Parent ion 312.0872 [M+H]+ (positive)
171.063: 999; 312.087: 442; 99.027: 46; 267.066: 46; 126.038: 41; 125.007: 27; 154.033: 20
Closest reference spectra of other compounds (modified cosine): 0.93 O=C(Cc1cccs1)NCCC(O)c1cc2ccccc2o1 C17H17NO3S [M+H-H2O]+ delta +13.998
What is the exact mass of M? 311.0792
Formula: C15H15F2NO2S
Ion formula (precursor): C15H16F2NO2S+
Exercise: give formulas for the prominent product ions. 171.063 C9H9F2O+
Top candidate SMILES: O=C(Cc1cccs1)NCc1cccc(OCC(F)F)c1
Instrument: Bruker timsTOF Pro 2
CE: 20 eV
Collision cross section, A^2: 171.9
